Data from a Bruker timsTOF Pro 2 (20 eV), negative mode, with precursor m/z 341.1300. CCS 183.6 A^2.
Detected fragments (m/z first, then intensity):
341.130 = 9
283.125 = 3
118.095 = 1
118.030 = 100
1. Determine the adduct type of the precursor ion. [M-H]-
2. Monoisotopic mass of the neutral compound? 342.1368
3. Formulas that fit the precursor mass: C7H19F5N8S (-0.2 ppm), C22H18N2O2 (+1.3 ppm), C11H20F6N2O3 (-1.6 ppm), C20H23O3P (-3.5 ppm); 65 CHNOPSFCl formulas within 10 ppm
4. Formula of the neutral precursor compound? C22H18N2O2
5. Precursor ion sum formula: C22H17N2O2-
6. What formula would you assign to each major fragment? 118.030 C7H4NO-
7. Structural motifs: amide, nitrile, benzene ring
8. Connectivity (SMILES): N#Cc1ccccc1OCC(=O)Nc1ccccc1Cc1ccccc1
